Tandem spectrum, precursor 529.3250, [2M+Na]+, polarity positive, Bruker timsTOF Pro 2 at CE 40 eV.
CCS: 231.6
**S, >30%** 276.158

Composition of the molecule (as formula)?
C14H23NO3
What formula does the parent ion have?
C28H46N2NaO6+
Assign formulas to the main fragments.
276.158 C14H23NNaO3+
